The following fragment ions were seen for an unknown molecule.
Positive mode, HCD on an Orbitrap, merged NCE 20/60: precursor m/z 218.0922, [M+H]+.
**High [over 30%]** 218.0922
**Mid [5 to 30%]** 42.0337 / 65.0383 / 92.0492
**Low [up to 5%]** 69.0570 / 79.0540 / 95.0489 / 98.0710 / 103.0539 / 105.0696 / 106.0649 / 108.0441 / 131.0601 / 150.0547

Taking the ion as [M+H]+, the neutral mass is 218.0922 - 1.0073 = 217.0849 Da.
3 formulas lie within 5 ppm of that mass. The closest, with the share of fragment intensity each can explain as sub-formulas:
C11H11N3O2 -0.9 ppm, 100%
C8H15ClF3N +1.9 ppm, 0%
C6H12ClN7 +3.0 ppm, 64%
The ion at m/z 95.0489 discriminates the candidates: C11H11N3O2 gives C6H7O+, while C6H12ClN7 offers no subformula.
Taking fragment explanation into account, C11H11N3O2 ranks highest (-0.9 ppm; RDBE 8).
The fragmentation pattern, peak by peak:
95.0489 C6H7O+, loss of C5H5N3O
79.0540 C6H7+, loss of C5H5N3O2
Q: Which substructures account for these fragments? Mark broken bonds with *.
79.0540 *c1ccc(*)cc1
Structure: Cc1nc(C)n(-c2ccc(C(=O)O)cc2)n1 (C11H11N3O2).
